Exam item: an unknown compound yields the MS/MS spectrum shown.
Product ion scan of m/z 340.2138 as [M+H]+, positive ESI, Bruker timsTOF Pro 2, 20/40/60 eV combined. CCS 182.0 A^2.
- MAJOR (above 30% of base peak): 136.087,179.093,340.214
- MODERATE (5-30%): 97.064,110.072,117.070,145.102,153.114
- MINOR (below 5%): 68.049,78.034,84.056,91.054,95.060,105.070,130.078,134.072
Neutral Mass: 339.2059
Precursor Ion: C19H26N5O+
Fragments: 179.093 C8H11N4O+, 153.114 C7H13N4+, 145.102 C11H13+, 136.087 C7H10N3+, 117.070 C9H9+, 110.072 C5H8N3+, 97.064 C6H9O+, 91.054 C7H7+
Diagnostic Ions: 91.054 = benzyl/tropylium
Formula: C19H25N5O
Rdbe: 10
Groups: urea; benzene ring
Smiles: Cc1nc2n(n1)CC(NC(=O)NCC1(C)Cc3ccccc3C1)CC2
